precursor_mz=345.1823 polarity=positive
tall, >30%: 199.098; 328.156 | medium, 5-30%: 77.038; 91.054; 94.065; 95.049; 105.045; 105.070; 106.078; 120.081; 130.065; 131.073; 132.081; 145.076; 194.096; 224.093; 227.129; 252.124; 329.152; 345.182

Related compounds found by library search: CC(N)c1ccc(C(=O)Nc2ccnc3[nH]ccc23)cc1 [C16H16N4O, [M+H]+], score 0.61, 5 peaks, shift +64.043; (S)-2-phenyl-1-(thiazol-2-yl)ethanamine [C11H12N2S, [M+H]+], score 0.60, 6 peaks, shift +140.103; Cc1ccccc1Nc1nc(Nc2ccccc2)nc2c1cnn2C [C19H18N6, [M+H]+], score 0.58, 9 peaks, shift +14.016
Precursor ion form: [M+H]+
Uncharged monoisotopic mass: 344.1749
Anyone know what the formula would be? C20H20N6
Main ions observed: 328.156 C20H18N5+; 252.124 C14H14N5+; 224.093 C12H10N5+
Enter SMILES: Cc1ccc(Nc2nc(Nc3ccccc3)c3cnn(C)c3n2)cc1C
Instrument: Orbitrap ID-X
Which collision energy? NCE 60
